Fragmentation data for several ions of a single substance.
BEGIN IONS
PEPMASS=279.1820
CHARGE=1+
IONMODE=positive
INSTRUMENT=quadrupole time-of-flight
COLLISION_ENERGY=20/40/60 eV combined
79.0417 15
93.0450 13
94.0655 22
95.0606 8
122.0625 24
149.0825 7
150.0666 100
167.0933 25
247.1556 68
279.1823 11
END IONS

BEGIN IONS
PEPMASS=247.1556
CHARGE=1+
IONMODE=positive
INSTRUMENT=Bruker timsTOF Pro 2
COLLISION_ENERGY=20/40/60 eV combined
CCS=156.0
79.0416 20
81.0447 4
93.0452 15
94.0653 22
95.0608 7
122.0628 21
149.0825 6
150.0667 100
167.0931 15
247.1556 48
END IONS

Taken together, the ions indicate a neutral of 278.1747 from 279.1820 as [M+H]+, 278.1745 from 247.1556 as [M+H-CH3OH]+.
formula: C14H22N4O2
fragments: from the [M+H-CH3OH]+ precursor, 167.0931 C7H11N4O+, 150.0667 C7H8N3O+, 94.0653 C6H8N+, 93.0452 C5H5N2+, 79.0416 C5H5N+
smiles: COC1(C(C)NC(=O)c2ccc(N(C)C)nn2)CCC1
name: 6-(dimethylamino)-N-[1-(1-methoxycyclobutyl)ethyl]pyridazine-3-carboxamide
